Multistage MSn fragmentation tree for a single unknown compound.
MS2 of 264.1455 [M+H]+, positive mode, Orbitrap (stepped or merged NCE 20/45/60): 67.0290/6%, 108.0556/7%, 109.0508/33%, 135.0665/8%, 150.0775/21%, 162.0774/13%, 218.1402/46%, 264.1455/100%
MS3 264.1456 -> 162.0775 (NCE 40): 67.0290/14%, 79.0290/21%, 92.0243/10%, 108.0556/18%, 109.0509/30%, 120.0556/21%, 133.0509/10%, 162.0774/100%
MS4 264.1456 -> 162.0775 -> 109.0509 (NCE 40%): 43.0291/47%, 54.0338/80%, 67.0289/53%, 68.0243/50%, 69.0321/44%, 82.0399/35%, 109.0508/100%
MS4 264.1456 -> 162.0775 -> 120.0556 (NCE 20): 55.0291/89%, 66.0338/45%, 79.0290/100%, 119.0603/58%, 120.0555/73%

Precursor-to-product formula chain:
C12H18N5O2+ -(C5H10O2)-> C7H8N5+ -(C3H3N)-> C4H5N4+
C12H18N5O2+ -(C5H10O2)-> C7H8N5+ -(CH2N2)-> C6H6N3+
Q: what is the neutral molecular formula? C12H17N5O2. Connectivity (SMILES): CCCCC(Nc1cc(C)nc2ncnn12)C(=O)O.
